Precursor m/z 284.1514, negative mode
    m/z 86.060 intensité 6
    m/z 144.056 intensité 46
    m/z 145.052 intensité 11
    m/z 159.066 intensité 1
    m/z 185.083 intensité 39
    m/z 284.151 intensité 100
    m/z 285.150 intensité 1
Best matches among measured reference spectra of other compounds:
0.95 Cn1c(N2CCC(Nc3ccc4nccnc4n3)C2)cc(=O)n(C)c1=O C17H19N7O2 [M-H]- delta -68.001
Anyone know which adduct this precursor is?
[M-H]-
Which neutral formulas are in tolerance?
C11H24FNO6 (-0.3 ppm), C15H19N5O (-1.0 ppm), C9H24ClN5O3 (+6.7 ppm); 14 CHNOPSFCl formulas within 10 ppm
Elemental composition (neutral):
C15H19N5O
Fragment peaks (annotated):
185.083 C10H9N4-, 145.052 C7H5N4-, 144.056 C8H6N3-, 86.060 C4H8NO-
Q: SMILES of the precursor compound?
CC(C)C(=O)N1CCC(Nc2ccc3nccnc3n2)C1
Which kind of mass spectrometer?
Bruker timsTOF Pro 2
Which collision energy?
stepped 20/40/60 eV
CCS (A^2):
196.8
